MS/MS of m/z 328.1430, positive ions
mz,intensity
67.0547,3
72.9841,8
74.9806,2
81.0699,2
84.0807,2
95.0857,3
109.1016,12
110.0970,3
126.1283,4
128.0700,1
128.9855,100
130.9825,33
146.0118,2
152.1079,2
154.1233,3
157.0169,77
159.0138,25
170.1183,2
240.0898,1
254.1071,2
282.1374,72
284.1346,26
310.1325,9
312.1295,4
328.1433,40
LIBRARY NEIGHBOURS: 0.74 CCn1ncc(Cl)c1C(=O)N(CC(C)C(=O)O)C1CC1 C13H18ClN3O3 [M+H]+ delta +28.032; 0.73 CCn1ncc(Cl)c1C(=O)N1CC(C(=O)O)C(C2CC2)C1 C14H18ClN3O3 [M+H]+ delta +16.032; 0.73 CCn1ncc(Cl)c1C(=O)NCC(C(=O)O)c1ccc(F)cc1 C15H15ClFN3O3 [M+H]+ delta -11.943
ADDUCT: [M+H]+
NEUTRAL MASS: 327.1350
FORMULA: C15H22ClN3O3
SMILES: CCn1ncc(Cl)c1C(=O)N1CCCC(C(C)(C)C(=O)O)C1
INSTRUMENT: Bruker timsTOF Pro 2
COLLISION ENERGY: stepped 20/40/60 eV
CCS: 170.7
